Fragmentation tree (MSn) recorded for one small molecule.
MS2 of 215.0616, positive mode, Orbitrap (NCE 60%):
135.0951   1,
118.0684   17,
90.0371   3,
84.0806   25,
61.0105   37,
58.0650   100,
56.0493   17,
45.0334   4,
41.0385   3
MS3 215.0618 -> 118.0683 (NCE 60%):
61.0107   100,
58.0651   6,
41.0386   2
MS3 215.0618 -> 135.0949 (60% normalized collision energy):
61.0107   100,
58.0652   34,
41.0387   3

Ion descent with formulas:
C5H16N2O3PS+ -(H4NO3P)-> C5H12NS+
C5H16N2O3PS+ -(HO3P)-> C5H15N2S+
Question: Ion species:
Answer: [M+H]+
Question: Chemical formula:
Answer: C5H15N2O3PS
Question: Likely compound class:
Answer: Organothiophosphorus compounds
Question: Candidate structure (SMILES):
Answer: NCCCNCCSP(=O)(O)O
Question: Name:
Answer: amifostine
